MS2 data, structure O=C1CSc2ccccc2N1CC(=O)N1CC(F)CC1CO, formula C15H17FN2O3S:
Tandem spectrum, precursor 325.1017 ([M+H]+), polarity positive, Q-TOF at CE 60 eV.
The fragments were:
117.057 [100] = C8H7N+
150.037 [68] = C8H8NS+
89.038 [15] = C7H5+
109.009 [10] = C6H2FO+
109.013 [9]
116.048 [6] = C8H6N+
149.029 [4] = C8H7NS+
68.980 [4]
149.025 [4]
82.994 [3]
106.064 [2] = C7H8N+
82.064 [2] = C5H8N+
CCS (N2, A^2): 169.1
